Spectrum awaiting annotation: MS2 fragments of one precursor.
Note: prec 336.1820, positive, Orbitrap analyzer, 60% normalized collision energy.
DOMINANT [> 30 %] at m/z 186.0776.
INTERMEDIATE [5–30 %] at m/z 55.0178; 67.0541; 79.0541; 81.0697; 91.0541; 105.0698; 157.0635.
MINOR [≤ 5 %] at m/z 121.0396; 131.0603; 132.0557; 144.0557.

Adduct [M+H]+ -> M = 336.1820 - 1.0073 = 335.1747 Da
Of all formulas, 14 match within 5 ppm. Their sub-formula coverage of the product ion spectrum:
C19H21N5O +0.3 ppm, 100%
C15H26FNO6 +0.9 ppm, 75%
C16H22FN5O2 -3.1 ppm, 100%
Candidate C19H21N5O preferred (+0.3 ppm, RDBE 12); candidates such as C16H22FN5O2 achieve the same coverage only with more heteroatom kinds.
Assign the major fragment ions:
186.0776 C9H8N5+, loss of C10H14O
157.0635 C9H7N3+, loss of C10H15N2O
81.0697 C6H9+, loss of C13H13N5O
79.0541 C6H7+, loss of C13H15N5O
67.0541 C5H7+, loss of C14H15N5O
Parts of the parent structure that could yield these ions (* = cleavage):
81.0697 *C1CCCCC1
The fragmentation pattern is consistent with c1cnc(-n2cccn2)c(-c2noc(C3CC3C3CCCCC3)n2)c1, formula C19H21N5O.
